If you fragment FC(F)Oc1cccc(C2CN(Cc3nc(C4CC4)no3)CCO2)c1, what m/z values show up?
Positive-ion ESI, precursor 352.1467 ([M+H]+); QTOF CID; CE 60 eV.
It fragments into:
103.0545 <72> <C8H7+>
109.0451 <46> <C7H6F+>
115.0545 <52> <C9H7+>
116.0497 <43>
117.0665 <49>
121.0651 <61> <C8H9O+>
129.0575 <49> <C9H7N+>
157.0463 <100> <C8H7F2O+>
